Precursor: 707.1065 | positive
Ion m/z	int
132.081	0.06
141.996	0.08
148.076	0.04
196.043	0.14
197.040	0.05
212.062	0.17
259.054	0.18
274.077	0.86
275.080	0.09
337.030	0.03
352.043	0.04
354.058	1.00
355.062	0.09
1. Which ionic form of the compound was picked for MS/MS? [2M+H]+
2. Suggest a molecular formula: C14H15N3O4S2
3. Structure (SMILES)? CC1Cc2cc(S(N)(=O)=O)ccc2N1Cc1csc([N+](=O)[O-])c1
4. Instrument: Bruker timsTOF Pro 2
5. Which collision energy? stepped 20/40/60 eV
6. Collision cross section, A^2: 239.8
